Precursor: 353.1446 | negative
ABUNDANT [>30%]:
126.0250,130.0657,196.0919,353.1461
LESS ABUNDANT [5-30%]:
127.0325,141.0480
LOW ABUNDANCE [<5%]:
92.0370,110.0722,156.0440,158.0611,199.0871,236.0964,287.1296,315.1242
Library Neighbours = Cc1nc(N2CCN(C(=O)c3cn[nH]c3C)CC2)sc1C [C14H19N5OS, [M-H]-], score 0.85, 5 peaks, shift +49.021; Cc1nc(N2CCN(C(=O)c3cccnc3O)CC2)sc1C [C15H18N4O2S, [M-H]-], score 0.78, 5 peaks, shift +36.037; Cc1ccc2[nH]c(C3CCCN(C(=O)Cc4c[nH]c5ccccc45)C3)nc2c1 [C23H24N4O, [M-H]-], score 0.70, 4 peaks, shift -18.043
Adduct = [M-H]-
Candidate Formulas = C19H22N4OS (+1.3 ppm), C20H23N2O2P (+6.1 ppm), C15H25ClF6 (-8.5 ppm), C19H27FOS2 (+8.9 ppm); 66 CHNOPSFCl formulas within 10 ppm
Formula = C19H22N4OS
Fragments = 196.0919 C9H14N3S-; 156.0440 C10H6NO-; 141.0480 C6H9N2S-; 130.0657 C9H8N-; 127.0325 C5H7N2S-; 126.0250 C5H6N2S-
Smiles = Cc1nc(N2CCN(C(=O)c3c(C)[nH]c4ccccc34)CC2)sc1C
Instrument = Bruker timsTOF Pro 2
Collision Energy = 40 eV
Ccs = 193.9
